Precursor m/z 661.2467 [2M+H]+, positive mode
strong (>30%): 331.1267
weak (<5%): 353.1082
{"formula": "C15H17F3N2O3", "groups": "amide, lactam, benzene ring, trifluoromethyl", "smiles": "CN1C(=O)CCCC1C(=O)Nc1cccc(OCC(F)(F)F)c1", "instrument": "Bruker timsTOF Pro 2", "collision_energy": "20 eV", "ccs": "249.4"}
